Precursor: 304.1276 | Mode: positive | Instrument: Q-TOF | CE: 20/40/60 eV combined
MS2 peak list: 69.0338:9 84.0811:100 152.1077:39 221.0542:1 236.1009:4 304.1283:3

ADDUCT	[M+H]+
FORMULA	C13H16F3N3O2
SMILES	C1CC1C(=O)N1CCCCC1c1nnc(CC(F)(F)F)o1
